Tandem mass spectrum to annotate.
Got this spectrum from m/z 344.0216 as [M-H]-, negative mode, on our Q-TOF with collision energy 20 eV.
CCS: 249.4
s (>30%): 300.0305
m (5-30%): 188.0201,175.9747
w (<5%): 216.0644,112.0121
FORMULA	C14H10F3NO4S
SMILES	CN(c1ccc(F)cc1)S(=O)(=O)c1cc(C(=O)O)c(F)cc1F
